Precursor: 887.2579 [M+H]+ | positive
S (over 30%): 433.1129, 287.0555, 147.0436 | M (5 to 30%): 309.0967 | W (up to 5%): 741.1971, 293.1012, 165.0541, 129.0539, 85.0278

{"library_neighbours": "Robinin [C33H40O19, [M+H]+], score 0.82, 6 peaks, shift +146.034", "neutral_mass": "886.2532", "formula": "C42H46O21", "class": "Flavonoids / Flavonoid glycosides", "np_class": "Shikimates and Phenylpropanoids; Flavonoids", "groups": "ester, phenol, alcohol, glycoside, benzene ring", "smiles": "O(c1c(-c2ccc(O)cc2)oc2cc(OC3OC(C)C(O)C(O)C3O)cc(O)c2c1=O)C1OC(COC2OC(C)C(O)C(O)C2O)C(OC(=O)C=Cc2ccc(O)cc2)C(O)C1O", "instrument": "Orbitrap ID-X", "collision_energy": "15% (normalized)"}
